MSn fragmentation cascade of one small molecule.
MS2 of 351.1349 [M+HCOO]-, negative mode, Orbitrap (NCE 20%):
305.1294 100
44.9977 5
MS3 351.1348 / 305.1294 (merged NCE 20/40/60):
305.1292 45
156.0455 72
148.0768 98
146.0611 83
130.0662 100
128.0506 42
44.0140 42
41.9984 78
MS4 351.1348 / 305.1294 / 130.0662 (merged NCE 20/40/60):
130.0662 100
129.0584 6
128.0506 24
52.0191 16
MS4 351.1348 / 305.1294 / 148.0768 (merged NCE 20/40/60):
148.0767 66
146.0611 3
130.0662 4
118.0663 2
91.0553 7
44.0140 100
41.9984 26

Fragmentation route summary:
C20H19N2O4-, minus CH2O2 gives C19H17N2O2-, minus C10H9NO2 gives C9H8N-
C20H19N2O4-, minus CH2O2 gives C19H17N2O2-, minus C10H7NO gives C9H10NO-
FORMULA	C19H18N2O2
SMILES	O=C(Cc1c[nH]c2ccccc12)NC1c2ccccc2CC1O
